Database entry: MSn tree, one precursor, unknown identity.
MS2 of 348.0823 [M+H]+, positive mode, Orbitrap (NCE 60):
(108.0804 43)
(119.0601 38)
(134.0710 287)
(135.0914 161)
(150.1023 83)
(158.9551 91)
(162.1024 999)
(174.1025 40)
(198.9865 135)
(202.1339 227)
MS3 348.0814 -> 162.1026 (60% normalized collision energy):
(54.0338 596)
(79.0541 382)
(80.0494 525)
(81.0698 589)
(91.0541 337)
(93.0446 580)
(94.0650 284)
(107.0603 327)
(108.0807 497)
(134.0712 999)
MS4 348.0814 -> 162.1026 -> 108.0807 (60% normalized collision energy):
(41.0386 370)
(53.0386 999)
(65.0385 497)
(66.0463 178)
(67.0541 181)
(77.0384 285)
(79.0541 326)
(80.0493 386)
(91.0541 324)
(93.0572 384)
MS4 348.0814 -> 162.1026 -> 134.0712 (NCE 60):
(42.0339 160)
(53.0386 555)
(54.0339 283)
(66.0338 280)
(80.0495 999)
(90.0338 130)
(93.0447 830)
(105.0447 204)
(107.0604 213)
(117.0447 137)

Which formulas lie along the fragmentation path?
C15H19BrN5+ -(C6H7BrN2)-> C9H12N3+ -(C2H2N2)-> C7H10N+
C15H19BrN5+ -(C6H7BrN2)-> C9H12N3+ -(C2H4)-> C7H8N3+
Formula	C15H18BrN5
Smiles	Brc1cnn(CC2CN(c3ncnc4c3CCCC4)C2)c1
